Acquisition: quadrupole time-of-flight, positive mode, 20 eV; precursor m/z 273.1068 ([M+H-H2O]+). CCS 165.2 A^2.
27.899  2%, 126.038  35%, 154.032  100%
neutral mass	290.1089
candidate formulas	C8H18N8S2 (+1.7 ppm), C15H18N2O2S (+4.1 ppm), C8H18F3N4O2P (-6.4 ppm); 41 CHNOPSFCl formulas within 10 ppm
formula	C15H18N2O2S
smiles	C(NC(=O)c1cnc(CCC)s1)c1ccccc1CO
